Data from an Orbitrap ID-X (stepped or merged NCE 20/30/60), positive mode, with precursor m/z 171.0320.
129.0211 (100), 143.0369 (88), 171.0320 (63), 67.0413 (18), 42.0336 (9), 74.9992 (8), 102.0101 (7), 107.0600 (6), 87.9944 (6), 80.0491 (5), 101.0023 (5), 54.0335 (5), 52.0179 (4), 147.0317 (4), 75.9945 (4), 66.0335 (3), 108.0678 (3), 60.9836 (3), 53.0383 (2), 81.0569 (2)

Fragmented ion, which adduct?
[M+H-H2O]+
Which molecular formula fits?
C7H9ClN2O2
Formula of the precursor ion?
C7H8ClN2O+
Q: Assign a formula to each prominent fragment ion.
143.0369 C6H8ClN2+; 129.0211 C5H6ClN2+; 107.0600 C6H7N2+
Which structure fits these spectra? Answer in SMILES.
Cn1cc(Cl)c(CCC(=O)O)n1
Which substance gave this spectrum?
3-(4-chloro-1-methyl-1H-pyrazol-3-yl)propanoic acid
